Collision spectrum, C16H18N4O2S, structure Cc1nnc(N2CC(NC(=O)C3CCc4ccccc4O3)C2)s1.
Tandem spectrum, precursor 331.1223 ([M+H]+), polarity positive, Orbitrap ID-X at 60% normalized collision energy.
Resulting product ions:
strong (>30%): 105.0698 133.0647 154.0432 171.0699 225.0806
medium (5-30%): 54.0338 55.0178 56.0494 69.0446 71.9901 86.0058 95.0603 99.0011 110.0600 113.0167 116.0276 128.0276
weak (<5%): 42.0339 67.0416 197.0491
